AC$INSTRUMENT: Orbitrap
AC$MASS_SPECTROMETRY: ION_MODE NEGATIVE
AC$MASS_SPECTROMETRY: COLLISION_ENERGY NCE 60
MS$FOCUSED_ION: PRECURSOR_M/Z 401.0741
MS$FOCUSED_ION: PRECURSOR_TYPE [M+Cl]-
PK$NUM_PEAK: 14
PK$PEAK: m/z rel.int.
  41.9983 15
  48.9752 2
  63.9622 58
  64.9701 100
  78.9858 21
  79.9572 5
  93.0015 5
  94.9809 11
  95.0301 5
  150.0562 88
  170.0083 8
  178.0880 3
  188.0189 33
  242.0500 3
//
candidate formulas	C17H19FN2O4S (-0.7 ppm), C12H20ClFN6O2S (+1.6 ppm), C10H16F6N6S (-3.9 ppm), C21H11FN6 (+4.9 ppm); 66 CHNOPSFCl formulas within 5 ppm
formula	C17H19FN2O4S
smiles	COc1cccc(C(=O)NCCS(=O)(=O)NCc2ccc(F)cc2)c1
